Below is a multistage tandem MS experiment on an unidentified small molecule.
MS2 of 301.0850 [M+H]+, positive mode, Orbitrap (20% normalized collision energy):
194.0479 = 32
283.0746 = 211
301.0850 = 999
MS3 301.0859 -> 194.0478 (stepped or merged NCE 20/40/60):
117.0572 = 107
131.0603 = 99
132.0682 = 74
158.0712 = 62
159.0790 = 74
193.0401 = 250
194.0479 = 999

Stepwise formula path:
C15H14ClN4O+ -(C6H5NO)-> C9H9ClN3+
Question: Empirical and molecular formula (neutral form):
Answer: C15H13ClN4O
Question: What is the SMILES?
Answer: N#CC1(CC(=O)Nc2ccn(-c3ccccc3Cl)n2)CC1
